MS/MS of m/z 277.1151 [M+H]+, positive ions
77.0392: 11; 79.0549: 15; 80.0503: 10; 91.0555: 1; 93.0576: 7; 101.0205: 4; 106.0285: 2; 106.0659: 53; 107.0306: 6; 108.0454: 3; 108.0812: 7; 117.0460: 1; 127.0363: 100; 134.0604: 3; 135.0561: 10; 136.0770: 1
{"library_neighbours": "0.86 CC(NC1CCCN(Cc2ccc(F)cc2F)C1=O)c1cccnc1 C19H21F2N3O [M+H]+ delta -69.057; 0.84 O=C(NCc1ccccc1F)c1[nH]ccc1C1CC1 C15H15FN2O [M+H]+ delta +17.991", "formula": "C15H14F2N2O", "precursor_ion": "C15H15F2N2O+", "fragments": "135.0561 C7H7N2O+; 127.0363 C7H5F2+; 108.0812 C7H10N+", "smiles": "O=C(NCc1cc(F)cc(F)c1)c1[nH]ccc1C1CC1", "instrument": "Bruker timsTOF Pro 2", "collision_energy": "40 eV", "ccs": "161.3"}
